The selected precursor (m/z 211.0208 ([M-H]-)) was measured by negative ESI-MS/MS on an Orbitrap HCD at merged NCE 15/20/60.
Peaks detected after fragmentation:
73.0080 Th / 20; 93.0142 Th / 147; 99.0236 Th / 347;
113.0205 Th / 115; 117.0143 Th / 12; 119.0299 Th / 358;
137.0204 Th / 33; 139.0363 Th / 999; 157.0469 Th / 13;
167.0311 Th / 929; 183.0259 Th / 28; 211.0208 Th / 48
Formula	C10H6F2O3
Groups	carboxylic acid, benzene ring, furan, aryl fluoride
Smiles	c1(F)cc(F)c2oc(C(=O)O)c(C)c2c1
